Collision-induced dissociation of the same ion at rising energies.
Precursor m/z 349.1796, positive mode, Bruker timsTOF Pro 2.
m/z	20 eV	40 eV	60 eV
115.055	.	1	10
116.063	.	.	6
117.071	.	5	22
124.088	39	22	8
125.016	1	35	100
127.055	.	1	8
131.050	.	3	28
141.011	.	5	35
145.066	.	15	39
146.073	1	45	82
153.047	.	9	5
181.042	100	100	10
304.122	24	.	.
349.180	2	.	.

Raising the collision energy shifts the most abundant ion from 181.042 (C10H10ClO+) to 125.016 (C7H6Cl+).
adduct: [M+H]+
fragments: 304.122 C16H19ClN3O+; 181.042 C10H10ClO+; 145.066 C10H9O+; 141.011 C7H6ClO+; 131.050 C9H7O+; 125.016 C7H6Cl+; 124.088 C6H10N3+; 117.071 C9H9+
formula: C18H25ClN4O
smiles: CN(C)C(CNC1CCCOc2cc(Cl)ccc21)c1cnn(C)c1
